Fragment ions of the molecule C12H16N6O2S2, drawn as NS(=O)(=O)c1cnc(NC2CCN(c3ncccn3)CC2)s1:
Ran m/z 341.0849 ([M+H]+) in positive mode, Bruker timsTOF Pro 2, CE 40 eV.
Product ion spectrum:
79.029 = 4 "C4H3N2+"; 96.055 = 4 "C4H6N3+"; 106.040 = 3 "C5H4N3+"; 108.056 = 100 "C5H6N3+"; 120.056 = 2 "C6H6N3+"; 134.072 = 65 "C7H8N3+"; 147.079 = 3; 160.087 = 5 "C9H10N3+"; 162.103 = 62 "C9H12N3+"; 179.990 = 2
